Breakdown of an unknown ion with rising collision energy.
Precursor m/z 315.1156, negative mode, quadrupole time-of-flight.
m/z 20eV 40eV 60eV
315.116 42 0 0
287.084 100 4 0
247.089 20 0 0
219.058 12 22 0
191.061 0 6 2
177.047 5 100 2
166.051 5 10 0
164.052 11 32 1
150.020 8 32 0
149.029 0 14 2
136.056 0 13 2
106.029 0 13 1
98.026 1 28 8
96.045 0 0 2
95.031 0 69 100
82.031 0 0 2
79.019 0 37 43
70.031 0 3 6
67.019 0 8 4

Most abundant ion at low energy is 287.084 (C15H12FN2O3-); at high energy it is 95.031 (C6H4F-).
Adduct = [M-H]-
Fragments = 287.084 C15H12FN2O3-, 247.089 C13H12FN2O2-, 219.058 C11H8FN2O2-, 177.047 C9H6FN2O-, 164.052 C9H7FNO-, 150.020 C7H4NO3-, 149.029 C8H4FNO-, 136.056 C8H7FN-
Formula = C17H17FN2O3
Smiles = O=C(CNC(=O)c1ccco1)NC1(c2ccc(F)cc2)CCC1
